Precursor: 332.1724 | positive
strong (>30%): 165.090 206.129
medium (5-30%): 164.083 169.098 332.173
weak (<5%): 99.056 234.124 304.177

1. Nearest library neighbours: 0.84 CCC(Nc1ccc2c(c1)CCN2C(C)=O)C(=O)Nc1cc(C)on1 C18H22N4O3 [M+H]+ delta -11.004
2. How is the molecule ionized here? [M+H]+
3. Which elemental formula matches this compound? C16H21N5O3
4. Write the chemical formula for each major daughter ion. 206.129 C11H16N3O+; 169.098 C8H13N2O2+; 164.083 C8H10N3O+
5. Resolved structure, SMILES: CCC(C(=O)Nc1cc(C)on1)N1CCc2nn(C)c(=O)cc2C1
6. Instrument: Bruker timsTOF Pro 2
7. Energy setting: 20 eV
8. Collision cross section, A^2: 181.1
